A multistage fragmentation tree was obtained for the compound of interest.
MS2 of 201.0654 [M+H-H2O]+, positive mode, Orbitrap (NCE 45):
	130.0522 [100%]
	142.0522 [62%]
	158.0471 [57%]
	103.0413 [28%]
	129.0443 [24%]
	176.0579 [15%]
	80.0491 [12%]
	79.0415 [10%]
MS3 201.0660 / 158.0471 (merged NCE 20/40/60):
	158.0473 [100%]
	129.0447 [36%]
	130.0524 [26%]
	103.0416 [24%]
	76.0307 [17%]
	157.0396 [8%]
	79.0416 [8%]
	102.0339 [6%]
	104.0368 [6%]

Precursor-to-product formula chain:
C11H9N2O2+, minus C2H3O gives C9H6N2O+
{"formula": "C11H10N2O3", "smiles": "COc1cccc(-n2ccc(C(=O)O)n2)c1"}
